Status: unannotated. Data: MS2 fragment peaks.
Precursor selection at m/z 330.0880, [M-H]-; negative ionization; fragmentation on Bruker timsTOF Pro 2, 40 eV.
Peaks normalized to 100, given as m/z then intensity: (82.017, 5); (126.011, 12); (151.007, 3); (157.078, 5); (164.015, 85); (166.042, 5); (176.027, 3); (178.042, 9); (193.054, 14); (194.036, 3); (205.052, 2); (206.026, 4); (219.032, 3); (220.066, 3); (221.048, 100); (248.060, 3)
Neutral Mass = 331.0948
Precursor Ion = C14H13ClN7O-
Formula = C14H14ClN7O
Smiles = CCc1c(NC(=O)Cn2cnnn2)cnn1-c1cccc(Cl)c1
